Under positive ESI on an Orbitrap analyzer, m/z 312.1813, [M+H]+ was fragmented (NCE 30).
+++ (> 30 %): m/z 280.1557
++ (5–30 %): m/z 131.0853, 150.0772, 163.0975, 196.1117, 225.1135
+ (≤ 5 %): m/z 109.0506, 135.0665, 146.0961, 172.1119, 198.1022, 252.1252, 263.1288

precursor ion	C17H22N5O+
fragments	280.1557 C16H18N5+, 150.0772 C6H8N5+, 131.0853 C10H11+
neutral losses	CH4O (methanol) to 280.1557
formula	C17H21N5O
rdbe	10
groups	methoxy; aniline nitrogen; benzene ring; pyrimidine
smiles	CCC(CNc1cc(C)nc2ncnn12)(OC)c1ccccc1
